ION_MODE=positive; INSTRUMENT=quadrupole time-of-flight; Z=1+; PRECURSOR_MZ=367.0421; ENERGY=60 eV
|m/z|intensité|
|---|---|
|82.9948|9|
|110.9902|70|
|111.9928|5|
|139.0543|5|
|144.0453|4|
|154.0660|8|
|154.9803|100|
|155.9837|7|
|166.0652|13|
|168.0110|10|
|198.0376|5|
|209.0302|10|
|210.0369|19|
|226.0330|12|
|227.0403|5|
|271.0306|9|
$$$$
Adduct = [M+H]+
Formula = C15H14N2O5S2
Smiles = CNS(=O)(=O)c1ccc2c(c1)N(C(=O)c1ccc(C(=O)O)s1)CC2
